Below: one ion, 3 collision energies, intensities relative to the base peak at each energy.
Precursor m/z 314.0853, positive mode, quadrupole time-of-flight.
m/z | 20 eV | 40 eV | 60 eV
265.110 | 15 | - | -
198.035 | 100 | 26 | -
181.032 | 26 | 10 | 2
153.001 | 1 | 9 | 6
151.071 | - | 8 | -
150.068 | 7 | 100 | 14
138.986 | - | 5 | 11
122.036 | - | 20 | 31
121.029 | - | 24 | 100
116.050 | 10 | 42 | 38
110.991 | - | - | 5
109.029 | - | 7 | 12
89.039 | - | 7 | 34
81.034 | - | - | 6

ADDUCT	[M+H]+
FRAGMENTS	181.032 C9H9O2S+; 150.068 C9H10O2+; 138.986 C6H3O2S+; 122.036 C7H6O2+; 121.029 C7H5O2+; 116.050 C8H6N+; 109.029 C6H5O2+; 89.039 C7H5+
FORMULA	C17H15NO3S
SMILES	N#Cc1ccc(CS(=O)c2ccc3c(c2)OCCCO3)cc1
